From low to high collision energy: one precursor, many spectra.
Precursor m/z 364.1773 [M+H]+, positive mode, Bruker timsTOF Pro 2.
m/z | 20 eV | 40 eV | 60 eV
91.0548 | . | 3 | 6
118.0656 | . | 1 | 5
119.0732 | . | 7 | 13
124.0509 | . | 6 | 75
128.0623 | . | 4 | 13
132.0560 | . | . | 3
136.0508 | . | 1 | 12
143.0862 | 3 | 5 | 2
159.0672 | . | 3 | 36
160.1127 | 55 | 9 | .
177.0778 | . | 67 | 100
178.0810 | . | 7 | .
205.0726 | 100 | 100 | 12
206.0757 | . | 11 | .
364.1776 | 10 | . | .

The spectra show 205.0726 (C9H9N4O2+) as the strongest signal at low energy, with 177.0778 (C8H9N4O+) taking its place at high energy.
{"fragments": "205.0726 C9H9N4O2+; 177.0778 C8H9N4O+; 160.1127 C11H14N+; 159.0672 C8H7N4+; 128.0623 C10H8+; 119.0732 C8H9N+", "formula": "C20H21N5O2", "smiles": "Cn1ncc2c(=O)[nH]c(CCC(=O)N3CC4CC4(c4ccccc4)C3)nc21"}
